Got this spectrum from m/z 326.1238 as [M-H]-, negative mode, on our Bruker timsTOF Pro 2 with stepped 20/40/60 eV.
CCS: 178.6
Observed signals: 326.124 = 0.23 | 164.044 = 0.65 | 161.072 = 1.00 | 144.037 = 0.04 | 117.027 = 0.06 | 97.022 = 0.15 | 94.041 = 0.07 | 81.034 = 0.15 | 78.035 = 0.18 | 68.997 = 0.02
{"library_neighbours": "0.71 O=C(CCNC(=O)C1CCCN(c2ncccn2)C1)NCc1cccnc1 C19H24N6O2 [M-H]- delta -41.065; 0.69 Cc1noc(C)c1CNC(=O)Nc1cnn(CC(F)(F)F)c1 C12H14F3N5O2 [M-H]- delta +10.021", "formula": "C14H16F3N5O", "fragments": "164.044 C5H5F3N3-; 161.072 C9H9N2O-; 144.037 C5H4F2N3-; 94.041 C4H4N3-; 78.035 C5H4N-", "smiles": "CCC(NC(=O)Nc1cnn(CC(F)(F)F)c1)c1ccncc1"}
